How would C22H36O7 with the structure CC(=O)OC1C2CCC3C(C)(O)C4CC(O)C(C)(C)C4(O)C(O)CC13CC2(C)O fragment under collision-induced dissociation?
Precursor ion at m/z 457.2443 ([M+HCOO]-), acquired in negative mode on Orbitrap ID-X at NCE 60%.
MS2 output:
44.9981 31 CHO2-
57.0345 56 C3H5O-
59.0137 29 C2H3O2-
101.0609 21 C5H9O2-
149.0973 100 C10H13O-
257.1538 41 C17H21O2-
279.1743 73
297.1846 81 C20H25O2-
315.1950 58 C20H27O3-
333.2053 26 C20H29O4-
351.2157 64 C20H31O5-
369.2264 65 C20H33O6-
